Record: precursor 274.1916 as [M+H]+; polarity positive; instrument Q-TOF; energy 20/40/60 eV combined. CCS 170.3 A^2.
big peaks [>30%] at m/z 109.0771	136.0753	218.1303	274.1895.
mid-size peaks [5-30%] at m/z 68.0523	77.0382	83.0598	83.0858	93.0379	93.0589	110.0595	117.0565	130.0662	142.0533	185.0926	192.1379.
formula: C16H23N3O
smiles: CCC(C)Oc1cccc(NC(C)c2cnn(C)c2)c1
name: 3-(butan-2-yloxy)-N-[1-(1-methyl-1H-pyrazol-4-yl)ethyl]aniline
